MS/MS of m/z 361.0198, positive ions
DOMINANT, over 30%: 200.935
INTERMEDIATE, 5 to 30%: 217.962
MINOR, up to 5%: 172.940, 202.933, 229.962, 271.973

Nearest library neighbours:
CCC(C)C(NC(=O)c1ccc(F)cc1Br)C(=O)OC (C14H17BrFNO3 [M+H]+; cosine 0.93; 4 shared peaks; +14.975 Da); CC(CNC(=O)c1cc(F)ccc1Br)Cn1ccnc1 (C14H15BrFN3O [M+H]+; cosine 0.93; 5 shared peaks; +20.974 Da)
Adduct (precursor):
[M+H]+
Top-ranked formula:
C13H14BrFN2O4
Equivalents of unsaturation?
7
Proposed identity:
methyl 2-{3-[(2-bromo-5-fluorophenyl)formamido]propanamido}acetate
2D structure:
COC(=O)CNC(=O)CCNC(=O)c1cc(F)ccc1Br
Instrument:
Bruker timsTOF Pro 2
CE:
40 eV
CCS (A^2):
173.7
